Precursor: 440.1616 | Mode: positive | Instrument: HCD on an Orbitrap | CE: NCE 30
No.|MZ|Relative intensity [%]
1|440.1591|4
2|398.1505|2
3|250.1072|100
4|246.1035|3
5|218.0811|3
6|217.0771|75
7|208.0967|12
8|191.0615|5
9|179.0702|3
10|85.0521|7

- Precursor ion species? [M+H]+
- Calculate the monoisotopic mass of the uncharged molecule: 439.1543
- Which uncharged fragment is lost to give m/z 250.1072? C10H7FN2O
- Determine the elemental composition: C23H22FN3O5
- In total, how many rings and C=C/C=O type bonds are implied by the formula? 14
- Output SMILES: COc1cc(C(C)=O)ccc1OCC(=O)NCCn1nc(-c2ccc(F)cc2)ccc1=O
